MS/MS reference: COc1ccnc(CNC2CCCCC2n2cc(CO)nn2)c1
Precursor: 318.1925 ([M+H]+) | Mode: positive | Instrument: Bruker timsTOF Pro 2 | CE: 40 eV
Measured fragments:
mz;I(rel)
122.061;82
123.068;100
137.072;18
139.087;17
174.092;20
202.124;41
219.150;41
246.161;18
CCS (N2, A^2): 175.5
